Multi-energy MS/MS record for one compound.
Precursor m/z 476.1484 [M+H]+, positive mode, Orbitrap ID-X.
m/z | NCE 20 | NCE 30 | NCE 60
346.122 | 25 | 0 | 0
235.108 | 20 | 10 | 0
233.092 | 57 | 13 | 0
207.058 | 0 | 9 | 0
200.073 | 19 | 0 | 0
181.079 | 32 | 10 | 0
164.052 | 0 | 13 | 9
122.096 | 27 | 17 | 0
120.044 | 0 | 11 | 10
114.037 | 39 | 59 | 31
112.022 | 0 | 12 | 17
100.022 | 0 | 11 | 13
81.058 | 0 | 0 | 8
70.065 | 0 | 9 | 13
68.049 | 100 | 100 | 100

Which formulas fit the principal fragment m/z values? 346.122 C17H20N3O3S+, 235.108 C12H15N2O3+, 233.092 C12H13N2O3+, 200.073 C9H14NO2S+, 181.079 C9H13N2S+, 164.052 C9H10NS+, 122.096 C8H12N+, 120.044 C7H6NO+. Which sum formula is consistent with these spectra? C22H25N3O7S. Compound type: Organoheterocyclic compounds > Lactams > Beta lactams. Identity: Ertapenem. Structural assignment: CC(O)C1C(=O)N2C(C(=O)O)=C(SC3CNC(C(=O)Nc4cccc(C(=O)O)c4)C3)C(C)C12.
